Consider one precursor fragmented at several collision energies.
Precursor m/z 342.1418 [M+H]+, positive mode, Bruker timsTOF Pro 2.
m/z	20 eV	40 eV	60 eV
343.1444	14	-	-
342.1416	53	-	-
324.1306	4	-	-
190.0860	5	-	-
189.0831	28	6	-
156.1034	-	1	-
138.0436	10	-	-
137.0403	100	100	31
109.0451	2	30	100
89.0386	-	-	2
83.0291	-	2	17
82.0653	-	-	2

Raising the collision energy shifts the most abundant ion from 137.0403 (C8H6FO+) to 109.0451 (C7H6F+).
{"fragments": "137.0403 C8H6FO+, 109.0451 C7H6F+", "formula": "C19H17F2N3O", "smiles": "Cc1cc(F)ccc1C(=O)NCCc1ccn(-c2ccc(F)cc2)n1"}
